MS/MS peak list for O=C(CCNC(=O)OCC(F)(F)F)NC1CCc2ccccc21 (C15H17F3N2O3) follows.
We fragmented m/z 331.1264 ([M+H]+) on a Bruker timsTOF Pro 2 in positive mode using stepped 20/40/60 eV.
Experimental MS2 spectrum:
Strong (above 30% of base peak) at m/z 117.0703 [C9H9+].
Medium (5-30%) at m/z 91.0545 [C7H7+], 98.0240 [C4H4NO2+], 115.0546 [C9H7+], 156.0273 [C4H5F3NO2+], 198.0384 [C6H7F3NO3+].
Weak (below 5%) at m/z 83.0104 [C2H2F3+], 92.0303 [C3H4F2N+], 215.0646 [C6H10F3N2O3+].
Collision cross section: 177.2
